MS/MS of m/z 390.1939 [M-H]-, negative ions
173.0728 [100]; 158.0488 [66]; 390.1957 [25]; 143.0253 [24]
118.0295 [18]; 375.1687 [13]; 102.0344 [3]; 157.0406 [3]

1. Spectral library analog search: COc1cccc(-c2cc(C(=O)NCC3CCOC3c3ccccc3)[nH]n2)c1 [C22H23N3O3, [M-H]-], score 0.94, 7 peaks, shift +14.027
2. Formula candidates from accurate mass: C22H25N5O2 (+0.9 ppm), C17H25F4N5O (+4.2 ppm), C16H33ClF3N3S (-6.1 ppm), C13H28F3N5O5 (-7.9 ppm), C15H32ClF2N3O4 (-9.6 ppm); 64 CHNOPSFCl formulas within 10 ppm
3. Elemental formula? C22H25N5O2
4. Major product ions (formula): 375.1687 C21H21N5O2-; 173.0728 C10H9N2O-; 102.0344 C7H4N-
5. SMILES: COc1cccc(-c2cc(C(=O)NC3CCN(Cc4ccncc4)CC3)[nH]n2)c1
6. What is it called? 3-(3-methoxyphenyl)-N-{1-[(pyridin-4-yl)methyl]piperidin-4-yl}-1H-pyrazole-5-carboxamide
7. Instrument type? Bruker timsTOF Pro 2
8. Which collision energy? 40 eV
9. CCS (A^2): 215.3
